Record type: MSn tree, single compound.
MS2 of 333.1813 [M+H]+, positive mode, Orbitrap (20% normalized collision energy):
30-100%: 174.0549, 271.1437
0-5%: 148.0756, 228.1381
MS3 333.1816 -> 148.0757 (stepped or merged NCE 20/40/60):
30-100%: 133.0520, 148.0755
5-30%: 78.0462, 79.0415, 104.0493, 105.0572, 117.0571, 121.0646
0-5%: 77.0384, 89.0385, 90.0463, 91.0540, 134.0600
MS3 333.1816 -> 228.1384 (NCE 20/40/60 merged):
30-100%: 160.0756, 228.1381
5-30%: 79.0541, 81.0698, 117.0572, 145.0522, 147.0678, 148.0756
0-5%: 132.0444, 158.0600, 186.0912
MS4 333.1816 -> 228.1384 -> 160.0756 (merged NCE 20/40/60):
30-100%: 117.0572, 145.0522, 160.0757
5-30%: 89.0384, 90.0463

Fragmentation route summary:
C18H25N2O4+ -(C9H15NO3)-> C9H10NO+
1. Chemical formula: C18H24N2O4
2. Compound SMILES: COc1ccc2cc(C(=O)NCC3(OCCO)CCCC3)[nH]c2c1
